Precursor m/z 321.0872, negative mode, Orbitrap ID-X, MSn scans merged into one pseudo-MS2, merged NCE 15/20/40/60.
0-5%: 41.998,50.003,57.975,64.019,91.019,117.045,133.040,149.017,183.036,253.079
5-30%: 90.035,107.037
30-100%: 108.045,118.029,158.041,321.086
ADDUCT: [M-H]-
FORMULA: C16H16F2N2OS
NAME: 1-(2-Difluoromethoxy-phenyl)-3-phenethyl-thiourea
SMILES: FC(F)Oc1ccccc1NC(=S)NCCc1ccccc1
